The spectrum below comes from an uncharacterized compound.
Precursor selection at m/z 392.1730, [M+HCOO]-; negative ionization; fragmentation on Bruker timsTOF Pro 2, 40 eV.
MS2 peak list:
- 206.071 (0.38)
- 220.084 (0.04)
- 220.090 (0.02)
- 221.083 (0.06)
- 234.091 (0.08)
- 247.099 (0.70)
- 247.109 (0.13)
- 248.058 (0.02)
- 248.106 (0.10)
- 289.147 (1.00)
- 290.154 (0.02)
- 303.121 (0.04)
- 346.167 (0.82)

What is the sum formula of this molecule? C20H21N5O
Give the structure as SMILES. CNC(=O)C1CCCN(c2cc(C)c(C#N)c3nc4ccccc4n23)C1
